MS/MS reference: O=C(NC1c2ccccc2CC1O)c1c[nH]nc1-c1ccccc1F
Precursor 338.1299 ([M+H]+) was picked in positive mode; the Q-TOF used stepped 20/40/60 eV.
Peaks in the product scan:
| MZ | RelativeIntensity % | label |
| ----- | ----- | ----- |
| 338.130 | 100 | C19H17FN3O2+ |
| 189.047 | 26 | C10H6FN2O+ |
| 206.073 | 15 | C10H9FN3O+ |
| 133.066 | 14 |  |
| 122.039 | 8 |  |
| 105.070 | 7 | C8H9+ |
| 79.054 | 5 | C6H7+ |
| 189.057 | 4 |  |
| 132.079 | 4 | C9H10N+ |
| 163.068 | 4 | C9H8FN2+ |
| 136.055 | 3 |  |
| 122.048 | 3 |  |
| 116.051 | 2 |  |
Ion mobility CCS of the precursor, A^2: 256.2
